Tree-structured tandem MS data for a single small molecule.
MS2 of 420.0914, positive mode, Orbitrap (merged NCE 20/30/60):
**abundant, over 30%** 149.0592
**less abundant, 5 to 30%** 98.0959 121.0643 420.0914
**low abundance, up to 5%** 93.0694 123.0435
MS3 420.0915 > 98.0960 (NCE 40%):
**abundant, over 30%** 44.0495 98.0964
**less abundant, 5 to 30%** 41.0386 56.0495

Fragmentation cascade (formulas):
C19H23BrN3O3+ -(C13H11BrN2O3)-> C6H12N+
Adduct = [M+H]+
Formula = C19H22BrN3O3
Smiles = Brc1cnc(OCC2CCCN(Cc3ccc4c(c3)OCCO4)C2)nc1
